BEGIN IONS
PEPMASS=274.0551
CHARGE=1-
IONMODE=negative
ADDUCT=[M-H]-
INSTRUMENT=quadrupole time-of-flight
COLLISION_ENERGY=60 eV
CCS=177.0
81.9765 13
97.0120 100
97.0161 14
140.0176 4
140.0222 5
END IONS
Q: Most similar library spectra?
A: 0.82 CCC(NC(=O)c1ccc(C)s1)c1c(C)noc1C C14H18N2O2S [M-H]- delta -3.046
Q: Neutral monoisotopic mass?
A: 275.0616
Q: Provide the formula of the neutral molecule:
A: C14H13NO3S
Q: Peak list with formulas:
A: 140.0176 C6H6NOS-, 97.0120 C5H5S-
Q: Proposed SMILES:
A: Cc1cscc1C(=O)NCc1ccc(C(=O)O)cc1
